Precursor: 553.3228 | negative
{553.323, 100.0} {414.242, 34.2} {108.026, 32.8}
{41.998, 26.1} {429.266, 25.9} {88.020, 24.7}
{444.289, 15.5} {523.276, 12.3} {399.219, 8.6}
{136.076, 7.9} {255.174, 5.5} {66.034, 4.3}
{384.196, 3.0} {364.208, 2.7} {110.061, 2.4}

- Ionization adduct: [M-H]-
- Which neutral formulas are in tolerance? C26H49F2N2O6P (+0.8 ppm), C21H44F6N8S (-2.4 ppm), C34H42F4N2 (+3.0 ppm), C26H53Cl2N4O2P (+3.2 ppm), C33H44F2N2O3 (-3.5 ppm); 101 CHNOPSFCl formulas within 5 ppm
- Chemical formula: C33H44F2N2O3
- Motif-indicating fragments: 41.998 = cyanate
- Total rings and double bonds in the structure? 12
- Putative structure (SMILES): CC1(C)CCC2(NC(=O)C(C)(F)F)CCC3(C)C(C(=O)C=C4C5(C)C=C(C#N)C(=O)C(C)(C)C5CCC43C)C2C1
- Identified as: Omaveloxolone
- Instrument: Orbitrap ID-X, MSn scans merged into one pseudo-MS2
- Collision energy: merged NCE 20/40/45/60
